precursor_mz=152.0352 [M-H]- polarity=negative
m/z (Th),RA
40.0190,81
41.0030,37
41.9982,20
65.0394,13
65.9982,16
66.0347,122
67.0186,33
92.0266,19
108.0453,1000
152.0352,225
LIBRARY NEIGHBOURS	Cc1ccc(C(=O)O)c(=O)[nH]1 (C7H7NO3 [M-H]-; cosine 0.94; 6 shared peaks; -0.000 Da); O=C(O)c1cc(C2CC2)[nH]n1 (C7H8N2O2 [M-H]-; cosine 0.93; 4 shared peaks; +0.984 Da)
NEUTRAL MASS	153.0426
CANDIDATE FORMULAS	C5H9F2NS (+0.7 ppm), C7H7NO3 (-0.8 ppm)
FORMULA	C7H7NO3
FRAGMENTS	108.0453 C6H6NO-
RDBE	5
CLASS	Benzoic acids and derivatives
GROUPS	carboxylic acid, phenol, aniline nitrogen, benzene ring
SMILES	Nc1ccc(C(=O)O)c(O)c1
NAME	4-Aminosalicylic acid
INSTRUMENT	Orbitrap ID-X, MSn scans merged into one pseudo-MS2
COLLISION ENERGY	merged NCE 20/30/40/60
